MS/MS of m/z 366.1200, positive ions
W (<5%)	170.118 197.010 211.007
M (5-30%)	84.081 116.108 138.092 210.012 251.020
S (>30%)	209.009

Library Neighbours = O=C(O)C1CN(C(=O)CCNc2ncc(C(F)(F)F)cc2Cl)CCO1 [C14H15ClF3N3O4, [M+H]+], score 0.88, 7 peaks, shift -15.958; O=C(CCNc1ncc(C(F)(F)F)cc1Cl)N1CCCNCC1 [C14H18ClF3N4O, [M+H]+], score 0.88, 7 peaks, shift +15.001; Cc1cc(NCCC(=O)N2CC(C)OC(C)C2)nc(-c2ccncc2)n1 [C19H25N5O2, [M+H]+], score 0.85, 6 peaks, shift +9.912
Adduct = [M+H]+
Formula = C15H19ClF3N3O2
Diagnostic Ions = 84.081 = tetrahydropyridinium (piperidine type)
Name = 3-{[3-chloro-5-(trifluoromethyl)pyridin-2-yl]amino}-1-(3-methoxypiperidin-1-yl)propan-1-one
Smiles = COC1CCCN(C(=O)CCNc2ncc(C(F)(F)F)cc2Cl)C1
Instrument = Bruker timsTOF Pro 2
Collision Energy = 40 eV
Ccs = 179.4
